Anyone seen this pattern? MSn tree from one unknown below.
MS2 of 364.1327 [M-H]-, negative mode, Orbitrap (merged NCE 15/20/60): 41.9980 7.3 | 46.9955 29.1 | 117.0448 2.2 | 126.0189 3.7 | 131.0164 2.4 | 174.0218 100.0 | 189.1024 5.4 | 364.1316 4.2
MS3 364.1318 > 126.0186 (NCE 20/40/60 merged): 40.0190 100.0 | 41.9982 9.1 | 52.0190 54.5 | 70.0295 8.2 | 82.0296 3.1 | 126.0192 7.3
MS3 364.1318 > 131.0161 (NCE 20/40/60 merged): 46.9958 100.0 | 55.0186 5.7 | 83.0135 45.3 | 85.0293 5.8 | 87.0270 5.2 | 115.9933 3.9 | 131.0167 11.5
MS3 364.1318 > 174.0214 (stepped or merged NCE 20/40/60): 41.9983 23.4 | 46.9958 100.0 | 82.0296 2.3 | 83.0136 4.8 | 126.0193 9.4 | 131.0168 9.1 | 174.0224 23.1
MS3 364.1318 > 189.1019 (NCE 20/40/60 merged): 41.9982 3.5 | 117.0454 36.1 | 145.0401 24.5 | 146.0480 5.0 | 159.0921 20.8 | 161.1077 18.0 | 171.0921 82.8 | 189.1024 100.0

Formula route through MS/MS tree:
C17H22N3O4S- -(C6H9NO3S)-> C11H13N2O-
Formula: C17H23N3O4S
Smiles: CSCCC(NC(=O)N1c2ccccc2NC(=O)C1C(C)C)C(=O)O
